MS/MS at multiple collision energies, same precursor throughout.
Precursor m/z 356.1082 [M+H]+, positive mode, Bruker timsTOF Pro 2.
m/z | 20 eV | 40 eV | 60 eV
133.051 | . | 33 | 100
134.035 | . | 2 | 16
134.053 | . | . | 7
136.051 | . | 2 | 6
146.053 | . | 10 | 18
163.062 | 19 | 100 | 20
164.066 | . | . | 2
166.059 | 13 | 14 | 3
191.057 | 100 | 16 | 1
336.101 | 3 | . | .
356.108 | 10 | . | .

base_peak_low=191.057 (C8H7N4O2+); base_peak_high=133.051 (C6H5N4+)
Which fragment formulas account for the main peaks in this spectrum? 191.057 C8H7N4O2+, 166.059 C5H7F3N3+, 146.053 C5H6F2N3+, 134.035 C6H4N3O+, 133.051 C6H5N4+
Neutral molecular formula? C13H12F3N7O2
Structure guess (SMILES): Cn1nc(C(F)(F)F)cc1NC(=O)Cn1cnc2c(cnn2C)c1=O
